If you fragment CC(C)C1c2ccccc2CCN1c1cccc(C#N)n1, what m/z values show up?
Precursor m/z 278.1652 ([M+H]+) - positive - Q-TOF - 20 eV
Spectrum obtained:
278.1654 (100, C18H20N3+), 117.0706 (63, C9H9+), 159.1175 (51, C12H15+), 105.0704 (8, C8H9+), 131.0860 (4, C10H11+)
